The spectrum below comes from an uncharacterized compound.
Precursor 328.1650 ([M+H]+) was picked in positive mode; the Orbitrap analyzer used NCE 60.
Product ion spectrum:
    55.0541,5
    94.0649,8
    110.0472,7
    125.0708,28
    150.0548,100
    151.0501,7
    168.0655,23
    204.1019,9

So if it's [M+H]+, the molecule itself is 328.1650 - 1.0073 = 327.1577 Da.
Got 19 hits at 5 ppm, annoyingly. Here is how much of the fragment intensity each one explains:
C13H22ClN7O +0.9 ppm, 87%
C12H22N7O2P +1.4 ppm, 87%
C18H21N3O3 -1.7 ppm, 100%
Most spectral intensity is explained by C18H21N3O3; it sits at -1.7 ppm with RDBE 10.
Product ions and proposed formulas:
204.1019 C12H14NO2+, loss of C6H8N2O
150.0548 C8H8NO2+, loss of C10H14N2O
125.0708 C6H9N2O+, loss of C12H13NO2
110.0472 C5H6N2O+, loss of C13H16NO2
94.0649 C6H8N+, loss of C12H14N2O3
Rough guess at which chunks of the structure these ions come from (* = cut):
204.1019 *C(=O)c1c(C)cc(C)n(CC2CC2)c1=O
150.0548 *C(=O)c1c(C)cc(C)n(*)c1=O
125.0708 *Nc1ccc(OC)nc1
110.0472 *Nc1ccc(O*)nc1
Answer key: 1-(cyclopropylmethyl)-N-(6-methoxypyridin-3-yl)-4,6-dimethyl-2-oxo-1,2-dihydropyridine-3-carboxamide (C18H21N3O3); SMILES COc1ccc(NC(=O)c2c(C)cc(C)n(CC3CC3)c2=O)cn1
